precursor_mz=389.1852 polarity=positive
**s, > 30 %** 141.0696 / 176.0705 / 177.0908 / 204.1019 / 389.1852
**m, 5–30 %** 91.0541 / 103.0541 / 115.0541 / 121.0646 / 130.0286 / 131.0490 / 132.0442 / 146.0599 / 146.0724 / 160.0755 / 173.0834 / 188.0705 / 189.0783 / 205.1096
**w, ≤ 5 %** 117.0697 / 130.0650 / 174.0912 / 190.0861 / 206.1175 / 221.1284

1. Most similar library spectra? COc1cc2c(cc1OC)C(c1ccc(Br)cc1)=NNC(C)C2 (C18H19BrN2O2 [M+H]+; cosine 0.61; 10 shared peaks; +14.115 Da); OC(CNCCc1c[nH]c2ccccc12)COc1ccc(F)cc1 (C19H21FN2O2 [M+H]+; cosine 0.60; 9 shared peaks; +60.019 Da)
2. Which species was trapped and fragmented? [M+H]+
3. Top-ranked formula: C24H24N2O3
4. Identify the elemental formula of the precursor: C24H25N2O3+
5. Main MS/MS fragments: 204.1019 C12H14NO2+; 177.0908 C11H13O2+; 176.0705 C10H10NO2+; 146.0724 C10H10O+; 141.0696 C11H9+; 131.0490 C9H7O+; 115.0541 C9H7+; 103.0541 C8H7+
6. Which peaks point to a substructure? 91.0541 = benzyl/tropylium
7. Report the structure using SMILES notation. COc1cc2c(cc1OC)C(=NNC(=O)Cc1cccc3ccccc13)CCC2
8. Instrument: Orbitrap ID-X, MSn scans merged into one pseudo-MS2
9. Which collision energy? NCE 20/40/45/60 merged
